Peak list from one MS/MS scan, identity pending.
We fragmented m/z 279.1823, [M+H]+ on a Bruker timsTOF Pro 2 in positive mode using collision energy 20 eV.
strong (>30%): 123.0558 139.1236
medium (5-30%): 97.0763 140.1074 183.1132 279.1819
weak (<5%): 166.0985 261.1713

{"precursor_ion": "C14H23N4O2+", "formula": "C14H22N4O2", "rdbe": "6", "groups": "amide; lactam; pyrazole", "smiles": "Cc1c(C(=O)NCCN2CCCCCC2=O)cnn1C"}
